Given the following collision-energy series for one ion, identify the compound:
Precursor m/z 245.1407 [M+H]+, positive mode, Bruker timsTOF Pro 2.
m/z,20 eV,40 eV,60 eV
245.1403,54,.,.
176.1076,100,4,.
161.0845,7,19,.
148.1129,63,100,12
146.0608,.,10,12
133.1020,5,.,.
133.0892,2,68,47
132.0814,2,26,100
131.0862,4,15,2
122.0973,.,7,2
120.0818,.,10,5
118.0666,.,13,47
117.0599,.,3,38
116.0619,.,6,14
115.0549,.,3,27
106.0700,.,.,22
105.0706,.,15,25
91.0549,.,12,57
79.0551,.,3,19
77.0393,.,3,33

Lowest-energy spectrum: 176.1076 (C11H14NO+) on top. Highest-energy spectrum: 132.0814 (C9H10N+) on top.
{"fragments": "176.1076 C11H14NO+; 148.1129 C10H14N+; 146.0608 C9H8NO+; 133.0892 C9H11N+; 132.0814 C9H10N+; 120.0818 C8H10N+; 118.0666 C8H8N+; 117.0599 C8H7N+", "formula": "C13H16N4O", "smiles": "Cc1ccc(NC(=O)C(C)n2cncn2)cc1C"}
